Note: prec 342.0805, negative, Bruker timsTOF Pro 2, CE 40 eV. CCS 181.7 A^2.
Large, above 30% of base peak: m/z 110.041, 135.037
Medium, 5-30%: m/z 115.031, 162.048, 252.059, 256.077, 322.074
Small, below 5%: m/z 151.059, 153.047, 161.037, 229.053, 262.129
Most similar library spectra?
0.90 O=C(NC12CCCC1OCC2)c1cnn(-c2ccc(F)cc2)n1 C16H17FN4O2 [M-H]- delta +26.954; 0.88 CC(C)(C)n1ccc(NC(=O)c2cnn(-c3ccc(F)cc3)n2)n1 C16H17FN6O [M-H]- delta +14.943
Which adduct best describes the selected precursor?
[M-H]-
Candidate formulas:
C16H11F2N5O2 (-0.9 ppm), C8H13ClF3N9O (-1.7 ppm), C15H19Cl2N3O2 (+6.8 ppm); 82 CHNOPSFCl formulas within 10 ppm
Candidate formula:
C16H11F2N5O2
Product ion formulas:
322.074 C16H9FN5O2-, 162.048 C8H5FN3-, 153.047 C7H6FN2O-, 135.037 C7H4FN2-, 115.031 C7H3N2-, 110.041 C6H5FN-
Molecular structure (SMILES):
c1cc(-n2ncc(C(=O)Nc3ccc(C(N)=O)cc3F)n2)ccc1F
